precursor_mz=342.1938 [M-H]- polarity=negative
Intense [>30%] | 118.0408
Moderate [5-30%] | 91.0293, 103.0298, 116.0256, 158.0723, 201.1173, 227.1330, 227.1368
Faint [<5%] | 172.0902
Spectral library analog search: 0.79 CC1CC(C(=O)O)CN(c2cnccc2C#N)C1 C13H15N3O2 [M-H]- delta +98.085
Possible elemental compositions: C10H27ClFN9O (-0.1 ppm), C9H27FN9O2P (+0.4 ppm), C18H25N5O2 (+0.7 ppm), C13H28F3N5S (-2.0 ppm), C10H29N7O4S (+2.6 ppm); 28 CHNOPSFCl formulas within 10 ppm
Proposed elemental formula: C18H25N5O2
Top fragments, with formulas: 158.0723 C9H8N3-, 118.0408 C6H4N3-, 116.0256 C6H2N3-, 103.0298 C6H3N2-, 91.0293 C5H3N2-
In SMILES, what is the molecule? CC(C(=O)N1CCOCC1)N1CCC(CNc2ccc(C#N)cn2)C1
Title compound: 6-[({1-[1-(morpholin-4-yl)-1-oxopropan-2-yl]pyrrolidin-3-yl}methyl)amino]pyridine-3-carbonitrile
Instrument: Bruker timsTOF Pro 2
Energy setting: 60 eV
Collision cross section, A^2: 184.6
